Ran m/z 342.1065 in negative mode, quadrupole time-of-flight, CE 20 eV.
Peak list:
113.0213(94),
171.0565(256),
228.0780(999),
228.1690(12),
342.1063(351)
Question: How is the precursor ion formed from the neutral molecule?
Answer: [M-H]-
Question: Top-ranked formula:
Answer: C18H15F2N3O2
Question: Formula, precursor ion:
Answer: C18H14F2N3O2-
Question: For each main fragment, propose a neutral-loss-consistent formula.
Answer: 228.0780 C12H10N3O2-; 171.0565 C10H7N2O-; 113.0213 C6H3F2-
Question: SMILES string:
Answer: CNC(=O)Cn1ccc2ccc(NC(=O)c3cccc(F)c3F)cc21
